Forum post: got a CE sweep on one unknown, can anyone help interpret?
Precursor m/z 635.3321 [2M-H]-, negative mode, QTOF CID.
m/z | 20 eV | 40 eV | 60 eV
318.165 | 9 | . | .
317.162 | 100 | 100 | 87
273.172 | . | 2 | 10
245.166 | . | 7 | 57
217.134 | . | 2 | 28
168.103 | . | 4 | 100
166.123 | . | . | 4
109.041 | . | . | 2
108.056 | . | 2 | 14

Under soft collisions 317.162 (C16H21N4O3-) leads; under hard collisions 168.103 (C9H14NO2-) leads.
1. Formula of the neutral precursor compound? C16H22N4O3
2. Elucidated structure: O=C(O)C1CC2CCCCC2N1C(=O)Cn1cc(C2CC2)nn1
